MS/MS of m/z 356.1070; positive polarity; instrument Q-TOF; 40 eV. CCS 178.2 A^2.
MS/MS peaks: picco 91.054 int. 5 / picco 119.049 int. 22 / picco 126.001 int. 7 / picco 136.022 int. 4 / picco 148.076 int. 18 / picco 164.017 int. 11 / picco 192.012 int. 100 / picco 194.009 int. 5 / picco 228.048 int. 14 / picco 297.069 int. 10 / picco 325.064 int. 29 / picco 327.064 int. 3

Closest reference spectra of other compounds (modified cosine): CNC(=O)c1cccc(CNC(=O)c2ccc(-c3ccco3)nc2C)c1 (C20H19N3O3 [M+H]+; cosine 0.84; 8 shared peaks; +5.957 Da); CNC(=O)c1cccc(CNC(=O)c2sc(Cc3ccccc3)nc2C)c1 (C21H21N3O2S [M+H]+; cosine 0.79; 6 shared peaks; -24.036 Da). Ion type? [M+H]+. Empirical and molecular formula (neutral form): C18H17N3O3S. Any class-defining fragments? 91.054 = benzyl/tropylium. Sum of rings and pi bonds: 12. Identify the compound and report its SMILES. CNC(=O)c1cccc(CNC(=O)c2coc(-c3csc(C)n3)c2)c1.
